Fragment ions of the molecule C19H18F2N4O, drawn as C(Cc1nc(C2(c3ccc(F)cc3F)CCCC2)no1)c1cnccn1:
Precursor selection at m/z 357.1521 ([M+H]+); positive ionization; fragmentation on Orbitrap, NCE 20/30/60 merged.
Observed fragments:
mass/charge    Height [%]
-----------------------------
67.054         5
80.049         2
97.039         3
107.060        56
127.035        100
135.055        71
181.082        60
206.078        13
223.104        10
357.152        17
